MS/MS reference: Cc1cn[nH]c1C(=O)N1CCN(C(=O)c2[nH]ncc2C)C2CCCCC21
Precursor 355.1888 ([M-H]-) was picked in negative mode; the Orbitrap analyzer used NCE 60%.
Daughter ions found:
41.9981; 46 CNO- / 54.0343; 11 C3H4N- / 80.0501; 12 / 81.0452; 100 C4H5N2- / 150.0667; 47 C7H8N3O- / 158.0717; 13 C9H8N3-
